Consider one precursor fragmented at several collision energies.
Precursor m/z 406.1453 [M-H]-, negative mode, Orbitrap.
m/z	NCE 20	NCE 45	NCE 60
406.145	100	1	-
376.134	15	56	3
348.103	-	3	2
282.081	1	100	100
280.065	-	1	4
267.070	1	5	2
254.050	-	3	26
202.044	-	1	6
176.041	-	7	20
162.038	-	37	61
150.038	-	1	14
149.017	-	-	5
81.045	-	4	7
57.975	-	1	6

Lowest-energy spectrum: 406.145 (C20H20N7OS-) on top. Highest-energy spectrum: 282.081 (C14H12N5S-) on top.
FRAGMENTS	376.134 C19H18N7S-; 282.081 C14H12N5S-; 254.050 C12H8N5S-
FORMULA	C20H21N7OS
SMILES	Cn1cc(C(CO)Nc2nc(-c3cnccn3)nc3sc4c(c23)CCCC4)cn1
